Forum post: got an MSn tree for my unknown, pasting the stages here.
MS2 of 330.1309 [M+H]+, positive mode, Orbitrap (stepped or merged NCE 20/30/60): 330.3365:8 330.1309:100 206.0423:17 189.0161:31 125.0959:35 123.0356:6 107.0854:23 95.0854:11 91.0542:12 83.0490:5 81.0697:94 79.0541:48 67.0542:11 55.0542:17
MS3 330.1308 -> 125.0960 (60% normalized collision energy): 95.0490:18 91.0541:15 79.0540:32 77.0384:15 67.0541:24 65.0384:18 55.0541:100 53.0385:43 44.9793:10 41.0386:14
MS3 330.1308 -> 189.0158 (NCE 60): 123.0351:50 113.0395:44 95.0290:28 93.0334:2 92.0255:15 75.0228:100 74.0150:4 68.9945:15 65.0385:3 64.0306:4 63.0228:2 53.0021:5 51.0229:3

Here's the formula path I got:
C16H19F3NO3+ -(C8H6F3NO2)-> C8H13O+
C16H19F3NO3+ -(C8H15NO)-> C8H4F3O2+
What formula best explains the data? C16H18F3NO3. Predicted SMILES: O=C(NC1CCC12CCOCC2)c1cccc(OC(F)(F)F)c1.
